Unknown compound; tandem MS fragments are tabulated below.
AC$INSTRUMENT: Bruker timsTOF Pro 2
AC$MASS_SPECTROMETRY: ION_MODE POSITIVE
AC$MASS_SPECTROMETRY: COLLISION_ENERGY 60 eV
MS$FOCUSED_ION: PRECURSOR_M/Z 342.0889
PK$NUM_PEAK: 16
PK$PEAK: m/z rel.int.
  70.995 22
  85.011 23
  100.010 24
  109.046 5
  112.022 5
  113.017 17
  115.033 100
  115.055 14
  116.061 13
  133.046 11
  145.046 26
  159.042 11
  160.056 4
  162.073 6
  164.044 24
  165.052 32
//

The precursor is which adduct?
[M+H]+
Molecular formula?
C15H14F3N3OS
Annotation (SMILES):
CCc1nnsc1C(=O)NC1CC1c1ccccc1C(F)(F)F
